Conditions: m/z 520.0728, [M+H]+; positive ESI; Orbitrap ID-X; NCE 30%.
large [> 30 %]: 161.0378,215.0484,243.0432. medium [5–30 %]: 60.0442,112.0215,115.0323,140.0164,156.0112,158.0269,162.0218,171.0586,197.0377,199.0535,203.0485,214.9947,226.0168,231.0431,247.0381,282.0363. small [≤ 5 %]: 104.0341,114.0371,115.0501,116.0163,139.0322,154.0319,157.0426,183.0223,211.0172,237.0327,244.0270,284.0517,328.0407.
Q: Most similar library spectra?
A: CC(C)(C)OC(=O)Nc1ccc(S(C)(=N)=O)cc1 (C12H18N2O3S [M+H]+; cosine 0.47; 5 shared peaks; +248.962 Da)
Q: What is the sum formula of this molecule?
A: C16H21N7O7S3
Q: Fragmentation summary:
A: 247.0381 C8H11N2O5S+; 243.0432 C9H11N2O4S+; 215.0484 C8H11N2O3S+; 203.0485 C7H11N2O3S+; 197.0377 C8H9N2O2S+; 162.0218 C5H8NO3S+; 161.0378 C5H9N2O2S+; 158.0269 C6H8NO2S+
Q: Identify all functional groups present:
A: carboxylic acid, amide, lactam, methoxy, primary amine, thioether
Q: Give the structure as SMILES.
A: COC1(NC(=O)CSCC(N)C(=O)O)C(=O)N2C(C(=O)O)=C(CSc3nnnn3C)CSC21
Q: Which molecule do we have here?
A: Cefminox
